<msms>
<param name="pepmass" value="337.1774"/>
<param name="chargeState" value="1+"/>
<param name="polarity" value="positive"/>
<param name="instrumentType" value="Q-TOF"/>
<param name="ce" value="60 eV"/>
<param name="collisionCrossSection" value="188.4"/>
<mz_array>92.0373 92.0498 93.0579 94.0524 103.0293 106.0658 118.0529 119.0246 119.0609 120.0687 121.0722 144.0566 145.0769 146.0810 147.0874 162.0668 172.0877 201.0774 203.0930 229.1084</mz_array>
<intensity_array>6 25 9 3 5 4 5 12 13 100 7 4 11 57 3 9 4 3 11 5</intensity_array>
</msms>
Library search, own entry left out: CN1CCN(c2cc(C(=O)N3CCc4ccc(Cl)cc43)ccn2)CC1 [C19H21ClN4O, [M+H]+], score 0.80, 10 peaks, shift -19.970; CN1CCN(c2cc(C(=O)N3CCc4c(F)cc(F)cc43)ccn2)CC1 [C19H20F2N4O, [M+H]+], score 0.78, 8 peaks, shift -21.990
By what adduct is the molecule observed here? [M+H]+
Determine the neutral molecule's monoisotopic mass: 336.1699
Candidate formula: C18H20N6O
Write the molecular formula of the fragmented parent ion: C18H21N6O+
Detected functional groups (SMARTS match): tertiary amine; pyridine; piperazine
What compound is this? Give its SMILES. c1cccc(CN2CCN(c3ncccc3-c3nc(C)no3)CC2)n1
